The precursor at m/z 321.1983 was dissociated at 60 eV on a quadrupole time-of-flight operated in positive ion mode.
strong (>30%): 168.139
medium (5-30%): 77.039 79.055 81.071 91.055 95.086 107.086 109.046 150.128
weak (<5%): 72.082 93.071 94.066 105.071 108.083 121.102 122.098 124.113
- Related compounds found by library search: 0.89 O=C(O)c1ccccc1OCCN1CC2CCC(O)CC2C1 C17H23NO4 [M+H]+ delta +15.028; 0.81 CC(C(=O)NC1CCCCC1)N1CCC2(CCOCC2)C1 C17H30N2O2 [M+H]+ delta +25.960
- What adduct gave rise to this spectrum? [M+H]+
- Exact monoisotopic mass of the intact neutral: 320.1900
- Candidate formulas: C11H25FN8S (+1.0 ppm), C17H30ClFO2 (-2.5 ppm), C18H25FN2O2 (+3.2 ppm), C17H33ClOS (-9.5 ppm); 21 CHNOPSFCl formulas within 10 ppm
- So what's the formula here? C18H25FN2O2
- Assign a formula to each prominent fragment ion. 168.139 C10H18NO+, 109.046 C7H6F+, 95.086 C7H11+, 81.071 C6H9+
- Anyone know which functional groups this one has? amide; alcohol; tertiary amine; benzene ring; pyrrolidine; aryl fluoride
- What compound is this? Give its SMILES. CC(C(=O)NCc1ccc(F)cc1)N1CC2CCC(O)CC2C1
